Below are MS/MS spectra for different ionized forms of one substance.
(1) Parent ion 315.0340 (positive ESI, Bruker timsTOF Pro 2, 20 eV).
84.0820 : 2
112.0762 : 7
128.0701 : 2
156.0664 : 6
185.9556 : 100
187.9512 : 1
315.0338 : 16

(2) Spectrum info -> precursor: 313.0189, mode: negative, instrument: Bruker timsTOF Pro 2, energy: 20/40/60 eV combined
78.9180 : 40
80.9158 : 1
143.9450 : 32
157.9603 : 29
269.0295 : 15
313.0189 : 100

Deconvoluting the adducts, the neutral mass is 314.0267 from 315.0340 as [M+H]+, 314.0262 from 313.0189 as [M-H]-.
formula	C12H15BrN2O3
fragments	from the [M-H]- precursor, 269.0295 C11H14BrN2O-, 157.9603 C5H5BrN-, 143.9450 C4H3BrN-, 78.9180 Br-
smiles	Cn1cc(Br)cc1C(=O)N1CCC(C(=O)O)CC1
